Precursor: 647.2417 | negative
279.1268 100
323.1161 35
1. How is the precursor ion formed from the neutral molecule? [2M-H]-
2. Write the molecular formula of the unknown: C16H21ClN2O3
3. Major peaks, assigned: 323.1161 C16H20ClN2O3-, 279.1268 C15H20ClN2O-
4. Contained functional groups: carboxylic acid, amide, tertiary amine, benzene ring, piperidine, aryl chloride
5. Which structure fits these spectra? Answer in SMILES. CNC(=O)CC1CCN(C(C(=O)O)c2cccc(Cl)c2)CC1
6. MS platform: Bruker timsTOF Pro 2
7. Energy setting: 20/40/60 eV combined
8. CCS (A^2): 245.1
